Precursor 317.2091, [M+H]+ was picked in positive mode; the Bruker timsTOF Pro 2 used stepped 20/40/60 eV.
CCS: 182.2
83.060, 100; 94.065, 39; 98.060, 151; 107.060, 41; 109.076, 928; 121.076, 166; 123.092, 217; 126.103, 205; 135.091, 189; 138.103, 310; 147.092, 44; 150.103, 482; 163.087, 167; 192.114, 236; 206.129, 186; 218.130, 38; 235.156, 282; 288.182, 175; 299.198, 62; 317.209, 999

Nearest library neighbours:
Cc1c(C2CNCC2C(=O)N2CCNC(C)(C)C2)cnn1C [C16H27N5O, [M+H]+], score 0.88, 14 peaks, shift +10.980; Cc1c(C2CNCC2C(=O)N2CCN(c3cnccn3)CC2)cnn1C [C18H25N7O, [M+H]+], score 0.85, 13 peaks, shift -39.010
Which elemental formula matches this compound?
C16H24N6O
Identify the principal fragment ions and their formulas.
235.156 C12H19N4O+; 192.114 C10H14N3O+; 150.103 C8H12N3+; 138.103 C7H12N3+; 109.076 C6H9N2+
Report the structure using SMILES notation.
Cc1cnn(CCNC(=O)C2CNCC2c2cnn(C)c2C)c1
